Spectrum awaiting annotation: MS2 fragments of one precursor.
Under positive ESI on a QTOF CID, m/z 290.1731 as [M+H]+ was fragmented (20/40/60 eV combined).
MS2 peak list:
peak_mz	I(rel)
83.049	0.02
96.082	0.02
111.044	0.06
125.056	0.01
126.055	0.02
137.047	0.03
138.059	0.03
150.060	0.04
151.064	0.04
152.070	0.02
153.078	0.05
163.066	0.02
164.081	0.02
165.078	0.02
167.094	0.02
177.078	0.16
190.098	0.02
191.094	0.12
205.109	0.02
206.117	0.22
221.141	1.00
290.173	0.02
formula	C13H19N7O
groups	methoxy; aniline nitrogen; piperidine; pyrimidine
smiles	COc1c(N)ncnc1N1CCC(Cn2cnnc2)CC1
